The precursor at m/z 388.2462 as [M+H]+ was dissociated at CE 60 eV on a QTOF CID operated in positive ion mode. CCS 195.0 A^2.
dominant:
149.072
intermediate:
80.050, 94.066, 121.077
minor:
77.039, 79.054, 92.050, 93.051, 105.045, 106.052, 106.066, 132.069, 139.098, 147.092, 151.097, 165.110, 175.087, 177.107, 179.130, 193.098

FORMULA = C19H29N7O2
SMILES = CC1Cc2c(nn(C)c2C(=O)N2CCC(c3nc(N(C)C)n[nH]3)CC2)C(C)O1
